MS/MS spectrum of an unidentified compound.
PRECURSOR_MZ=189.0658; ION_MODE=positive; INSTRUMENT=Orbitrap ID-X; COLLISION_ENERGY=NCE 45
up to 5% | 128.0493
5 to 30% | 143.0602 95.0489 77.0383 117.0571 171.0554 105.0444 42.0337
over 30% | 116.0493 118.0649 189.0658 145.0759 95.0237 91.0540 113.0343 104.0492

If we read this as [M+H]+, the neutral should be 189.0658 - 1.0073 = 188.0585 Da.
Mass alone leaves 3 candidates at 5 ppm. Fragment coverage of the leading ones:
C10H8N2O2 -0.3 ppm, 100%
C7H12ClF3 +3.0 ppm, 0%
C5H9ClN6 +4.3 ppm, 1%
C5H9ClN6 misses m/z 145.0759; C10H8N2O2 gets it as C9H9N2+.
best_formula=C10H8N2O2 ppm_error=-0.3 rdbe=8
Here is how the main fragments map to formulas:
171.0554 C10H7N2O+, loss of water (H2O)
145.0759 C9H9N2+, loss of carbon dioxide (CO2)
143.0602 C9H7N2+, loss of formic acid (or H2O + CO) (CH2O2)
128.0493 C9H6N+, loss of CH3NO2
113.0343 C4H5N2O2+, loss of C6H4
95.0237 C4H3N2O+, loss of C6H6O
77.0383 C6H5+, loss of C4H4N2O2; phenyl
Possible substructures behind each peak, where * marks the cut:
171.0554 *C(=O)c1cncn1-c1ccccc1
145.0759 *c1cncn1-c1ccccc1
143.0602 *c1cncn1-c1ccccc1
113.0343 *n1cncc1C(=O)O
ID: n1cc(C(=O)O)n(-c2ccccc2)c1  FORMULA: C10H8N2O2
